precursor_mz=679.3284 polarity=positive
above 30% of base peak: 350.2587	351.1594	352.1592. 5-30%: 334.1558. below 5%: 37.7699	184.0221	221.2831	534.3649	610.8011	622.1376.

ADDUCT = [2M+Na]+
FORMULA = C18H21FN4O
FRAGMENTS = 351.1594 C18H21FN4NaO+
INSTRUMENT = Bruker timsTOF Pro 2
COLLISION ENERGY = 20 eV
CCS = 248.0
